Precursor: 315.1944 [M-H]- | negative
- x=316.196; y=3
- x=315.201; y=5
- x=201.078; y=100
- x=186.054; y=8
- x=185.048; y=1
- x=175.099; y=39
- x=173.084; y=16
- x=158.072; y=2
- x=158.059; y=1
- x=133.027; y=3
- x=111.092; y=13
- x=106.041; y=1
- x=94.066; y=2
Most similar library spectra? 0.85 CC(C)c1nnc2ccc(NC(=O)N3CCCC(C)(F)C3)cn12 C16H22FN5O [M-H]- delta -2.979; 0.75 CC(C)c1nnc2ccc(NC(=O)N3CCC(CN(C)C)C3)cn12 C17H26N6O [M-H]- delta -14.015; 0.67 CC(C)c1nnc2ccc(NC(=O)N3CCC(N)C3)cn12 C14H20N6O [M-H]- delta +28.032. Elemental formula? C16H24N6O. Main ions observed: 201.078 C10H9N4O-, 186.054 C9H6N4O-, 175.099 C9H11N4-, 173.084 C9H9N4-, 111.092 C6H11N2-. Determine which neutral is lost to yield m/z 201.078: C6H14N2. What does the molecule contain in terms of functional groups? primary amine; urea; pyridine; piperidine. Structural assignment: CC(C)c1nnc2ccc(NC(=O)N3CCCCC3CN)cn12. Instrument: Bruker timsTOF Pro 2. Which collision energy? 40 eV. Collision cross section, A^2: 185.4.
